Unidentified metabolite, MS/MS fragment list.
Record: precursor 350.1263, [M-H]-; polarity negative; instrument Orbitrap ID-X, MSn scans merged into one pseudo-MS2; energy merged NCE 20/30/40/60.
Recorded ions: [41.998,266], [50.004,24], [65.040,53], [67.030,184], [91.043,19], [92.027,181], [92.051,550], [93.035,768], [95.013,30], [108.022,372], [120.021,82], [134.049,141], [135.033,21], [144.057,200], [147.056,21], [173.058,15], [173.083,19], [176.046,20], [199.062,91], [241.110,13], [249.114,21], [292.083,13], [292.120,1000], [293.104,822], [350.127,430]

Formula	C18H17N5O3
Groups	amide, benzene ring, pyridine, imidazole
Smiles	NC(=O)COc1ccc(C(=O)NCc2ccnc(-n3ccnc3)c2)cc1
